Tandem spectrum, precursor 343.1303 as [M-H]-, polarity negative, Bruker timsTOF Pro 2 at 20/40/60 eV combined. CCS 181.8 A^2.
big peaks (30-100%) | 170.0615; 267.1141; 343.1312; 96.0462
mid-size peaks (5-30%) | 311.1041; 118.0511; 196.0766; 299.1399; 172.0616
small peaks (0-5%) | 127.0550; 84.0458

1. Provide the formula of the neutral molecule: C18H20N2O5
2. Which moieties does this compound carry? carboxylic acid, amide, methoxy, benzene ring
3. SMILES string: COCC(NC(=O)CCNC(=O)c1ccc2ccccc2c1)C(=O)O
